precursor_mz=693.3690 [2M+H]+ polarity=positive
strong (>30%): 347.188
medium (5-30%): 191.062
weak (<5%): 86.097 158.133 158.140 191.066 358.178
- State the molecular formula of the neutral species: C18H23FN4O2
- MS2 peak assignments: 347.188 C18H24FN4O2+, 191.062 C10H8FN2O+
- Any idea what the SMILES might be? CC(C)(C)C1CC(NC(=O)CCc2nc3c(F)cccc3[nH]2)C(=O)N1
- Which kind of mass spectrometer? Bruker timsTOF Pro 2
- Energy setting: 20/40/60 eV combined
- CCS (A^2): 261.9
